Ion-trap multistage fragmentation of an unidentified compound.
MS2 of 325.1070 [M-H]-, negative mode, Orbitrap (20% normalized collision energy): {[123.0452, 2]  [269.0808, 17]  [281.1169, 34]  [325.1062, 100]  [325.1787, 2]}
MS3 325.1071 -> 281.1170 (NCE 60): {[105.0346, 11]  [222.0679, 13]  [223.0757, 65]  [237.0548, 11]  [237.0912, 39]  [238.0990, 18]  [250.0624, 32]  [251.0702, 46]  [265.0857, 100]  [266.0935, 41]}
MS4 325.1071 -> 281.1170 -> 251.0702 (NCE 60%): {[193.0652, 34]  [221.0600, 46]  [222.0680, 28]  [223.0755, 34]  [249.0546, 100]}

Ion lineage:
C19H17O5- -(CO2)-> C18H17O3- -(C2H6)-> C16H11O3-
Question: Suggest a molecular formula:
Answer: C19H18O5
Question: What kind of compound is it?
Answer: Phenylpropanoids and polyketides > Depsides and depsidones
Question: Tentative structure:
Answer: CC=C(C)c1cc(O)c(C)c2c1Oc1cc(O)cc(C)c1C(=O)O2
Question: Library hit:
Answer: Unguinol
